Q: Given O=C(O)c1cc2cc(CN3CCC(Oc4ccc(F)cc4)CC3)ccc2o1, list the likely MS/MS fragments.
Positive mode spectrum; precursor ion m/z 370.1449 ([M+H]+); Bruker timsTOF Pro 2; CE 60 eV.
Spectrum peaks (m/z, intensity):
Peak: 77.039, Intensity: 14 [C6H5+]
Peak: 91.055, Intensity: 5 [C7H7+]
Peak: 101.039, Intensity: 5 [C8H5+]
Peak: 102.046, Intensity: 2 [C8H6+]
Peak: 103.055, Intensity: 11 [C8H7+]
Peak: 105.034, Intensity: 2 [C7H5O+]
Peak: 119.050, Intensity: 3
Peak: 129.034, Intensity: 9 [C9H5O+]
Peak: 131.050, Intensity: 56 [C9H7O+]
Peak: 157.029, Intensity: 28 [C10H5O2+]
Peak: 175.039, Intensity: 100 [C10H7O3+]
Ion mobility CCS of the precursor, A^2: 198.3
